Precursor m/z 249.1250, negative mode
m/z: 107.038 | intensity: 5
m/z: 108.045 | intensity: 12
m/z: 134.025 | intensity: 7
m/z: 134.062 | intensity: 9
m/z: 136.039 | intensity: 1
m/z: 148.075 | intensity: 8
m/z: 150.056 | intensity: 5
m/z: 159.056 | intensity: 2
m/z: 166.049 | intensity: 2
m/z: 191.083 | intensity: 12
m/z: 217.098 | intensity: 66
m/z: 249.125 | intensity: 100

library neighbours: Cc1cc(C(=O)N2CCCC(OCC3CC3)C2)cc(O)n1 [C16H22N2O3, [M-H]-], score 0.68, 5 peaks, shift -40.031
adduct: [M-H]-
neutral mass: 250.1317
formula: C13H18N2O3
fragments: 217.098 C12H13N2O2-, 191.083 C10H11N2O2-, 134.025 C7H4NO2-, 108.045 C6H6NO-, 107.038 C6H5NO-
smiles: COCCN(C(=O)c1ccc(C)[nH]c1=O)C1CC1
instrument: Bruker timsTOF Pro 2
collision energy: 20/40/60 eV combined
ccs: 158.2
